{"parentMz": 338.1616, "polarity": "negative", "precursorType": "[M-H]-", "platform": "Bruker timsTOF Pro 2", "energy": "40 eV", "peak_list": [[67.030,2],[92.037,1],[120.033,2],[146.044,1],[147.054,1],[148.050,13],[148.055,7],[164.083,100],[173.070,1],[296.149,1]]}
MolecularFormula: C18H21N5O2. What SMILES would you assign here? CN(C)C(=O)c1ccc(NC2CC(=O)N(C)C2c2cccnc2)nc1.
